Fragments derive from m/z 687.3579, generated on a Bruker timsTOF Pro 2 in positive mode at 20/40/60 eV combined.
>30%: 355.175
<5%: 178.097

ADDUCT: [2M+Na]+
FORMULA: C17H24N4O3
SMILES: CN(C)c1cccnc1CNC(=O)c1cc(COC(C)(C)C)on1
